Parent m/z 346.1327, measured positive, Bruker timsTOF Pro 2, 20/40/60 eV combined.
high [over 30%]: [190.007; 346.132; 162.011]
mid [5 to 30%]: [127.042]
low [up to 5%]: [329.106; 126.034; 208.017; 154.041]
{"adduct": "[M+H]+", "neutral_mass": "345.1244", "precursor_ion": "C18H21ClN3O2+", "fragments": "329.106 C18H18ClN2O2+, 190.007 C10H5ClNO+, 162.011 C9H5ClN+, 127.042 C9H5N+", "neutral_losses": "H3N (ammonia) to 329.106", "formula": "C18H20ClN3O2", "rdbe": "10", "groups": "amide, benzene ring, pyridine, piperidine, aryl chloride", "smiles": "NC(=O)CCC1CCCN(C(=O)c2cc(Cl)cc3cccnc23)C1"}
